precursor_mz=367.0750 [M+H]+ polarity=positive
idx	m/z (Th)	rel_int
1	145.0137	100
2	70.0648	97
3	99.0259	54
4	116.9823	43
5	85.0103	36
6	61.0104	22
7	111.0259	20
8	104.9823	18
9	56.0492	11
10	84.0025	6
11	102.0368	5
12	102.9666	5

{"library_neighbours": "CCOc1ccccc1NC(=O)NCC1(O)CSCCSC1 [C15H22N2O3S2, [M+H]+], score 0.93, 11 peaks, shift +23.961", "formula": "C14H17F3N2O2S2", "fragments": "145.0137 C6H9S2+; 116.9823 C4H5S2+; 99.0259 C5H7S+; 85.0103 C4H5S+; 70.0648 C4H8N+", "groups": "alcohol; urea; thioether; benzene ring; trifluoromethyl", "smiles": "O=C(NCC1(O)CSCCSC1)Nc1ccc(C(F)(F)F)cc1", "name": "1-[(6-Hydroxy-1,4-dithiepan-6-yl)methyl]-3-[4-(trifluoromethyl)phenyl]urea", "instrument": "Orbitrap ID-X", "collision_energy": "60% (normalized)"}
